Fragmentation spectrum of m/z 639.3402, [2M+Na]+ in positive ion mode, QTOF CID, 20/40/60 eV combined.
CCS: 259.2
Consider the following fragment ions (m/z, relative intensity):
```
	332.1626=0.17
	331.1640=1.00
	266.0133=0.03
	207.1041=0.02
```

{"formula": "C17H20N6", "fragments": "331.1640 C17H20N6Na+", "smiles": "n1cnc2nc(C)cc(NCCN3CCCc4ccccc43)n12"}
